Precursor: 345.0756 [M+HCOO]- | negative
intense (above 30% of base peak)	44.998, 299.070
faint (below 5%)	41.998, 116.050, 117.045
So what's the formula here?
C15H13ClN4O
What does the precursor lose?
CH2O2 (formic acid from the adduct) to 299.070
Q: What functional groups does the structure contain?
amide; benzene ring; aryl chloride
What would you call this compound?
3-CHLORO-N-[(1-METHYL-1H-1,2,3-BENZOTRIAZOL-5-YL)METHYL]BENZAMIDE
Which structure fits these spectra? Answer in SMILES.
Cn1nnc2cc(CNC(=O)c3cccc(Cl)c3)ccc21
MS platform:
Orbitrap ID-X
Collision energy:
stepped or merged NCE 15/20/60
